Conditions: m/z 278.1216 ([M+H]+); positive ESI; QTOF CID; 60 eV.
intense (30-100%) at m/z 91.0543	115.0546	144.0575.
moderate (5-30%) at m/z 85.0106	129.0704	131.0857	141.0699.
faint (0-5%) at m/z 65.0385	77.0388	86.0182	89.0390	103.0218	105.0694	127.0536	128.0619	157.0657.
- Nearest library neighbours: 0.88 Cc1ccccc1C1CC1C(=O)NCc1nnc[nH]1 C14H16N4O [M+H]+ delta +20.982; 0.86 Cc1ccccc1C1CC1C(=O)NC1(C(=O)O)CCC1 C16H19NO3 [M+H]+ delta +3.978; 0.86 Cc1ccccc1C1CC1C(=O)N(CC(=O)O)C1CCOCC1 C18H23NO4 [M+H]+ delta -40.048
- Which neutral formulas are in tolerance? C12H20FNO3S (-1.7 ppm), C9H18F3NO5 (+2.2 ppm), C15H19NO2S (+2.4 ppm), C8H16FN7OS (+8.0 ppm); 18 CHNOPSFCl formulas within 10 ppm
- Neutral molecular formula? C15H19NO2S
- Major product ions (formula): 144.0575 C10H8O+, 141.0699 C11H9+, 131.0857 C10H11+, 115.0546 C9H7+, 91.0543 C7H7+
- Telltale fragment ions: 91.0543 = benzyl/tropylium
- Suggested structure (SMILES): Cc1ccccc1C1CC1C(=O)NC1CCS(=O)C1
